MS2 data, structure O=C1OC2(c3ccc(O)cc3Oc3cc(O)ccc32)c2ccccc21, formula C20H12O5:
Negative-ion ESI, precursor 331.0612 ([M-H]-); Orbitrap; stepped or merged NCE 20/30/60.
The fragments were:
short | 41.003 [C2HO-]; 215.086
medium | 243.081 [C18H11O-]; 259.075 [C18H11O2-]
tall | 285.055 [C19H9O3-]; 286.063 [C19H10O3-]; 287.071 [C19H11O3-]; 331.060 [C20H11O5-]
